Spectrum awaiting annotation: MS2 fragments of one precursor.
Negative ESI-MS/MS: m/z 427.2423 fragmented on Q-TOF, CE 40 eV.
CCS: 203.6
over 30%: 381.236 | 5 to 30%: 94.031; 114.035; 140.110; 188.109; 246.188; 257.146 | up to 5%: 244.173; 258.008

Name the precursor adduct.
[M+HCOO]-
If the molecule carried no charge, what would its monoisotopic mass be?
382.2432
Elemental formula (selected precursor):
C22H33F2N2O4-
How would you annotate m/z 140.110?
C8H14NO-
Identify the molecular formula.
C21H32F2N2O2
Q: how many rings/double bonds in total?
6
Structure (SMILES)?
C(C)(C(=O)N1CCCCC12CC(NC(=O)C1(C(F)F)CC1)C2)C1CCCC1
